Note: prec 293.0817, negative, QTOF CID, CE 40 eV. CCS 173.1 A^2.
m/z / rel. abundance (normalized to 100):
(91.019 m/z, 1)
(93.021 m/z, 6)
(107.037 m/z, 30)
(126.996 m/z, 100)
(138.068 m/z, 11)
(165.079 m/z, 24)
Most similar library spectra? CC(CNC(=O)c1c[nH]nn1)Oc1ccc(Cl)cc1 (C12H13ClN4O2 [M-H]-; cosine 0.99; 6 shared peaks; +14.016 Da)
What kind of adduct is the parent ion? [M-H]-
What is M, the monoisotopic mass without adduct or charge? 294.0884
Elemental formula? C13H15ClN4O2
Which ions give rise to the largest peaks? 165.079 C7H9N4O-, 138.068 C6H8N3O-, 126.996 C6H4ClO-, 107.037 C4H3N4-, 93.021 C3HN4-
Structure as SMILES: c1cccc(OC(CC)CNC(=O)c2c[nH]nn2)c1Cl
